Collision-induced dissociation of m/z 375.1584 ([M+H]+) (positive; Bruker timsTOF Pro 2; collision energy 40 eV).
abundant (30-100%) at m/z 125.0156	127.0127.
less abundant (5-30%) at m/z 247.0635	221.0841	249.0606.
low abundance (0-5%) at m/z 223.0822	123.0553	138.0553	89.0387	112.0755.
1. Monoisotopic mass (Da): 374.1510
2. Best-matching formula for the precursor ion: C19H24ClN4O2+
3. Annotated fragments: 247.0635 C13H12ClN2O+, 221.0841 C12H14ClN2+, 125.0156 C7H6Cl+
4. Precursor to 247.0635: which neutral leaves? C6H12N2O
5. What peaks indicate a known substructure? 125.0156 = chlorobenzyl
6. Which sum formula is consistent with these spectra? C19H23ClN4O2
7. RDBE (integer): 10
8. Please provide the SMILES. Cc1nn(Cc2ccc(Cl)cc2)c(C)c1C(=O)NC1CCC(C(N)=O)C1
